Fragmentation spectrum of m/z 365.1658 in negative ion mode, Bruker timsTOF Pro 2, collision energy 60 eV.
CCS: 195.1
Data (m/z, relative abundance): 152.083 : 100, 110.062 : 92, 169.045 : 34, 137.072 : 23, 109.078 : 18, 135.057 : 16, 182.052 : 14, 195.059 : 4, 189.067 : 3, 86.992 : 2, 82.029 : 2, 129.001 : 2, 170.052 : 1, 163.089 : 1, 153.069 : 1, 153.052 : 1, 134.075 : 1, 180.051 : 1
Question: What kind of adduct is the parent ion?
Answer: [M-H]-
Question: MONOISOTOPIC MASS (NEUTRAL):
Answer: 366.1726
Question: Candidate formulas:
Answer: C10H26N10OS2 (-0.5 ppm), C17H26N4O3S (+1.4 ppm), C24H27ClO (-5.4 ppm), C10H23FN10O2S (+5.6 ppm); 63 CHNOPSFCl formulas within 10 ppm
Question: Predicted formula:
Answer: C17H26N4O3S
Question: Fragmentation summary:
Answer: 169.045 C7H9N2OS-; 137.072 C7H9N2O-; 135.057 C7H7N2O-; 110.062 C6H8NO-; 109.078 C6H9N2-
Question: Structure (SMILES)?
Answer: CCCc1cc(O)nc(SC(C)C(=O)NC(=O)NC2CCCCC2)n1
Question: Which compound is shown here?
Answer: 1-cyclohexyl-3-{2-[(4-hydroxy-6-propylpyrimidin-2-yl)sulfanyl]propanoyl}urea
